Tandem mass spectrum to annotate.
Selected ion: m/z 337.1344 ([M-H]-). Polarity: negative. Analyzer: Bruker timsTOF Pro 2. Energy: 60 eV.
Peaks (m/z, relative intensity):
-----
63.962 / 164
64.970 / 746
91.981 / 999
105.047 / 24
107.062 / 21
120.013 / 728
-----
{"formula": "C15H22N4O3S", "smiles": "O=C(c1n[nH]c2c1CCC2)N1CCCC(N2CCCS2(=O)=O)C1", "name": "2-(1-{1H,4H,5H,6H-cyclopenta[c]pyrazole-3-carbonyl}piperidin-3-yl)-1lambda6,2-thiazolidine-1,1-dione"}
